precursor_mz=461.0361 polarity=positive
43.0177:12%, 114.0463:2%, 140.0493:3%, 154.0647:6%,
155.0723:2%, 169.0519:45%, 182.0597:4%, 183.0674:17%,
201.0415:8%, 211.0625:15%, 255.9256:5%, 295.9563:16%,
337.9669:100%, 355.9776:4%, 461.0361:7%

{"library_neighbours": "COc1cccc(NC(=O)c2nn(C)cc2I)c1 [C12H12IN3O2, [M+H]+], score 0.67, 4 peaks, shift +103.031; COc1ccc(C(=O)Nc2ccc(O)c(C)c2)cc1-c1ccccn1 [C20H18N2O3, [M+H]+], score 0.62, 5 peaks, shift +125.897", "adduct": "[M+H]+", "neutral_mass": "460.0284", "formula": "C20H17IN2O3", "smiles": "c1c(I)ccc2c1C(=O)N(c1ccc(OC)cc1)C(c1ccc(C)o1)N2", "instrument": "Orbitrap ID-X, MSn scans merged into one pseudo-MS2", "collision_energy": "merged NCE 20/30/40/60"}
